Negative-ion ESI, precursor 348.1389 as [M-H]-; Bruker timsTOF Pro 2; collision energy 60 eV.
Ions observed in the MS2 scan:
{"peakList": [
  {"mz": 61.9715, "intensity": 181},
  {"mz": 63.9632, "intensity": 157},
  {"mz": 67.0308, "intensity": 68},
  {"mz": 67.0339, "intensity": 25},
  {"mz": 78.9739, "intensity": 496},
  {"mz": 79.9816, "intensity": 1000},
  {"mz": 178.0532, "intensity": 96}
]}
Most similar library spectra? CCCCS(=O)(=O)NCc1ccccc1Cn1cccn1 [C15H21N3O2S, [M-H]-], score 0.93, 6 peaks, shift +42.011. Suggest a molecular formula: C17H23N3O3S. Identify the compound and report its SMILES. O=S(=O)(CCC1CCOC1)NCc1ccccc1Cn1cccn1. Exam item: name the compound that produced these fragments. 2-(oxolan-3-yl)-N-({2-[(1H-pyrazol-1-yl)methyl]phenyl}methyl)ethane-1-sulfonamide.
